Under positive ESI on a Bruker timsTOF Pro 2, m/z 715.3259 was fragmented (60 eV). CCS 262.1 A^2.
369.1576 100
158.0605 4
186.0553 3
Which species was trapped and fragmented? [2M+Na]+. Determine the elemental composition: C22H22N2O2. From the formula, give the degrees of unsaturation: 13. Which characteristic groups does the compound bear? amide, lactam, benzene ring, pyrrolidine. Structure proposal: C=C1c2ccccc2C(=O)N1CC(=O)N1CCCC1c1cccc(C)c1.
